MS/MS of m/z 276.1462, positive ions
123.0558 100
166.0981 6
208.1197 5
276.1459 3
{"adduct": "[M+H]+", "formula": "C13H17N5O2", "smiles": "N(C)(Cc1noc(C2CC2)n1)C(=O)c1nn(C)cc1C", "name": "N-[(5-cyclopropyl-1,2,4-oxadiazol-3-yl)methyl]-N,1,4-trimethyl-1H-pyrazole-3-carboxamide", "instrument": "Bruker timsTOF Pro 2", "collision_energy": "20 eV", "ccs": "163.6"}
